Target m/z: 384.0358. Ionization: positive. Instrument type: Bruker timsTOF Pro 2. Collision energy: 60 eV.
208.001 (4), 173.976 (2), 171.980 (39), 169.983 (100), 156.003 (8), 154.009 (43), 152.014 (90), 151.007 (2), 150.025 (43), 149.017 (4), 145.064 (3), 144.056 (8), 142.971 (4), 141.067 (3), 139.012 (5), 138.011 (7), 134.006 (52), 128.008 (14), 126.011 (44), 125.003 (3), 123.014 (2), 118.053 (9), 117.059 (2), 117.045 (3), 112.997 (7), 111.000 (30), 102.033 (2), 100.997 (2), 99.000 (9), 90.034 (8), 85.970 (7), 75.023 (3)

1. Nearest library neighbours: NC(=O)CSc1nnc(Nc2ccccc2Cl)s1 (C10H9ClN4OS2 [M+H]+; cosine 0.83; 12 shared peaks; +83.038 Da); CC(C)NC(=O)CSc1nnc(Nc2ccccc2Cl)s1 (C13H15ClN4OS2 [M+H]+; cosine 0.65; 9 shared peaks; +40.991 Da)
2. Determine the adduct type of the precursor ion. [M+H]+
3. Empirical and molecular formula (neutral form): C14H14ClN5O2S2
4. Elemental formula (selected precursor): C14H15ClN5O2S2+
5. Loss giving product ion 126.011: C8H10N4O2S2
6. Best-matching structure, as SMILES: C=CCNC(=O)NC(=O)CSc1nnc(Nc2ccccc2Cl)s1
